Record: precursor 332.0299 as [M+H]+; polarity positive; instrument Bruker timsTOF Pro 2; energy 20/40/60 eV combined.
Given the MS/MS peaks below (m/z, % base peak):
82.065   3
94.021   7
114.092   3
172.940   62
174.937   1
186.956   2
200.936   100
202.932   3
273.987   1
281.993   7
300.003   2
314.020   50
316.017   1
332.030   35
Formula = C13H15BrFNO3
Name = [(2S,4S)-1-(3-bromo-5-fluorobenzoyl)-4-methoxypyrrolidin-2-yl]methanol
Smiles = COC1CC(CO)N(C(=O)c2cc(F)cc(Br)c2)C1
